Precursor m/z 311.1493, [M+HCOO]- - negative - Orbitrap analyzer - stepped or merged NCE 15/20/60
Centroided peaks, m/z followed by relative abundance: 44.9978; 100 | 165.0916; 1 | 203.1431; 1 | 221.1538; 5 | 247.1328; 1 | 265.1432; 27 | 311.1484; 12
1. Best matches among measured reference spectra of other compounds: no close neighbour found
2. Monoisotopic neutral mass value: 266.1518
3. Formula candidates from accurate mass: C9H23N4O3P (+1.2 ppm), C16H23FS (+2.4 ppm), C15H22O4 (-2.7 ppm); 6 CHNOPSFCl formulas within 5 ppm
4. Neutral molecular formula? C15H22O4
5. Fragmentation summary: 265.1432 C15H21O4-, 221.1538 C14H21O2-, 44.9978 CHO2-
6. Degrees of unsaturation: 5
7. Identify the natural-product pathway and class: Terpenoids / Sesquiterpenoids
8. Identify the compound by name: 5,9-dihydroxy-5,7,7-trimethyl-4,5a,6,8,8a,9-hexahydro-1H-azuleno[5,6-c]furan-3-one
9. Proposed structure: CC1(C)CC2C(O)C3=C(CC(C)(O)C2C1)C(=O)OC3
10. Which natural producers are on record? Lactarius vellereus, Lactarius piperatus, Russula sardonia, Russula emetica, among others
